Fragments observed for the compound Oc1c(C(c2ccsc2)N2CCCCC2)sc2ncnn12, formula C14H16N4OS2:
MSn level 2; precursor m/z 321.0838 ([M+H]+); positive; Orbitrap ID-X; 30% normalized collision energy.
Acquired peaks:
86.0961:0.95
180.9887:0.07
207.9999:0.40
235.9950:1.00
